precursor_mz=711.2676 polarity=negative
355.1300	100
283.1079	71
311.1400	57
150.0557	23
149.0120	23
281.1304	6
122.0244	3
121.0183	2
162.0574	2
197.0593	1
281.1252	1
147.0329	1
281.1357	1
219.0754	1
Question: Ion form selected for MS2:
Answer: [2M-H]-
Question: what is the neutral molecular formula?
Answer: C19H20N2O5
Question: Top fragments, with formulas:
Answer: 355.1300 C19H19N2O5-; 311.1400 C18H19N2O3-; 283.1079 C16H15N2O3-; 281.1304 C17H17N2O2-; 150.0557 C8H8NO2-; 122.0244 C6H4NO2-
Question: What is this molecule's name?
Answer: 3-[({[(2,3-dihydro-1,4-benzodioxin-6-yl)carbamoyl]methyl}(methyl)amino)methyl]benzoic acid
Question: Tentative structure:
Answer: CN(CC(=O)Nc1ccc2c(c1)OCCO2)Cc1cccc(C(=O)O)c1
Question: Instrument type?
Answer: Bruker timsTOF Pro 2
Question: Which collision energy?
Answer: 60 eV
Question: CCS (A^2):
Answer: 256.2
